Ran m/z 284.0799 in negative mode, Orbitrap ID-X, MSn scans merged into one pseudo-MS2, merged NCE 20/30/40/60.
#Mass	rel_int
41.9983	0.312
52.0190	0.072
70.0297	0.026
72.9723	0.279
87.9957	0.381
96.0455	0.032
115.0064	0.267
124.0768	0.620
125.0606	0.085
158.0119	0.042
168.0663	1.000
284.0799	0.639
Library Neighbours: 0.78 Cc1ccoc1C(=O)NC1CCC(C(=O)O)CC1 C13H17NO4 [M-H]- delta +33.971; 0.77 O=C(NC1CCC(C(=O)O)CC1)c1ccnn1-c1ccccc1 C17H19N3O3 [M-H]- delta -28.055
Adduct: [M-H]-
Formula: C12H16ClN3O3
Precursor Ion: C12H15ClN3O3-
Fragments: 168.0663 C8H10NO3-; 124.0768 C7H10NO-; 41.9983 CNO-
Smiles: c1(Cl)cnn(C)c1C(=O)NC1CCC(C(=O)O)CC1
